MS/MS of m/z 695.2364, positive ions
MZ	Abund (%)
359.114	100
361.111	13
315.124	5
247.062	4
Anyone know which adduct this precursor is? [2M+Na]+. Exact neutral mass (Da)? 336.1241. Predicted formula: C17H21ClN2O3. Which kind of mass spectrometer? Bruker timsTOF Pro 2. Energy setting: 40 eV. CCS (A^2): 243.1.
